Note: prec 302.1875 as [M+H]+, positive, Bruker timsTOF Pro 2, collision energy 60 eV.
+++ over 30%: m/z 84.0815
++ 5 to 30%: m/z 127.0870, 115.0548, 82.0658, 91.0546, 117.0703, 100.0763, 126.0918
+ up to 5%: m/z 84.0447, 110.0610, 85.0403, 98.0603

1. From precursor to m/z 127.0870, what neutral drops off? C11H13NO
2. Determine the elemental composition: C17H23N3O2
3. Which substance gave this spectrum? 3-acetamido-N-(2-phenylcyclopropyl)piperidine-1-carboxamide
4. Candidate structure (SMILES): CC(=O)NC1CCCN(C(=O)NC2CC2c2ccccc2)C1
